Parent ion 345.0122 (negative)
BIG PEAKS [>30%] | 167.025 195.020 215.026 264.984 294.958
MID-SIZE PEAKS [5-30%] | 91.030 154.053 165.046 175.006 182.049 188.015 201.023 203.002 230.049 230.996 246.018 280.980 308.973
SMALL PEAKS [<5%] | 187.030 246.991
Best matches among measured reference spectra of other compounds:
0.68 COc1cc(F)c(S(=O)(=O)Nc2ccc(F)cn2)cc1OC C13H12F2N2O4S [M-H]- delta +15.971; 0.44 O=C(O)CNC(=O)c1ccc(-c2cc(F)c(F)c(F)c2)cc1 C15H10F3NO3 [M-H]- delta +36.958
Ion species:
[M-H]-
Which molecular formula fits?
C13H12ClFN2O4S
Precursor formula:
C13H11ClFN2O4S-
Major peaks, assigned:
294.958 C11H4ClN2O4S-, 264.984 C11H6ClN2O2S-, 91.030 C5H3N2-
Which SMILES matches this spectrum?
c1(Cl)cccnc1NS(=O)(=O)c1cc(OC)c(OC)cc1F
Instrument:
Bruker timsTOF Pro 2
CE:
40 eV
Collision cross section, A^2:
271.8
